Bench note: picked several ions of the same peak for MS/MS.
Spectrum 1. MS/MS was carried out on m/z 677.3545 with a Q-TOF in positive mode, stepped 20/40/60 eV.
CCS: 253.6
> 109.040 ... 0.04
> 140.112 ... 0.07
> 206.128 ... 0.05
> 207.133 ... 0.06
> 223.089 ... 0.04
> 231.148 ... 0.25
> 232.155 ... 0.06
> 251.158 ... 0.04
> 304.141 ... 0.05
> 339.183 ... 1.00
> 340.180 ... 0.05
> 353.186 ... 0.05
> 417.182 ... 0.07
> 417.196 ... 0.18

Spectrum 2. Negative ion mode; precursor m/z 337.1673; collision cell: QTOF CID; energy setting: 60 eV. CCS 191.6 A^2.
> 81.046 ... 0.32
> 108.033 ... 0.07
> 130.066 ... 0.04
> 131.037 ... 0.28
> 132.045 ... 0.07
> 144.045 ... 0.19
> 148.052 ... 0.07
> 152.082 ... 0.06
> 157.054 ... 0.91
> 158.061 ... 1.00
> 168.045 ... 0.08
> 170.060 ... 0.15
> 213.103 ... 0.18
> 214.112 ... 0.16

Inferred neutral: 338.1736 from 677.3545 as [2M+H]+, 338.1746 from 337.1673 as [M-H]-
- Provide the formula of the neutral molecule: C19H22N4O2
- Major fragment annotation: from the [2M+H]+ precursor, 339.183 C19H23N4O2+; 231.148 C14H19N2O+; 109.040 C5H5N2O+
- Name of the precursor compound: 5-methoxy-3-[1-(5-methyl-1H-pyrazole-4-carbonyl)piperidin-4-yl]-1H-indole
- 2D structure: COc1ccc2[nH]cc(C3CCN(C(=O)c4cn[nH]c4C)CC3)c2c1
